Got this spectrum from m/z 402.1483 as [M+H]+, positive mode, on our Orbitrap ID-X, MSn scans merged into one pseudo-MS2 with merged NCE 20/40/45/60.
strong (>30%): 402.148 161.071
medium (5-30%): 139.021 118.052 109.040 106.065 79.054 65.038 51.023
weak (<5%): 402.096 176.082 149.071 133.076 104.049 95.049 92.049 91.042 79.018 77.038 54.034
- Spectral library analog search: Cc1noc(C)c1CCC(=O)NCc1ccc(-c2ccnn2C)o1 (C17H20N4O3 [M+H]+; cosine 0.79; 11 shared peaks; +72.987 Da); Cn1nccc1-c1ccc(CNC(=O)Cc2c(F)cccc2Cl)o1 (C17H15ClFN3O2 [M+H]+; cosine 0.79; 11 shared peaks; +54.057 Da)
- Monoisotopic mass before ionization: 401.1409
- Formula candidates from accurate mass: C20H23N3O4S (+0.2 ppm), C20H29ClFNS2 (-0.9 ppm), C15H18F3N7O3 (-3.2 ppm); 69 CHNOPSFCl formulas within 5 ppm
- What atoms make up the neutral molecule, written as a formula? C20H23N3O4S
- Determine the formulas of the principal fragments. 161.071 C9H9N2O+, 139.021 C7H7OS+, 118.052 C7H6N2+, 106.065 C7H8N+, 79.054 C6H7+, 79.018 C5H3O+, 65.038 C5H5+, 51.023 C4H3+
- What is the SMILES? CC(C)S(=O)(=O)c1ccc(CC(=O)NCc2ccc(-c3ccnn3C)o2)cc1
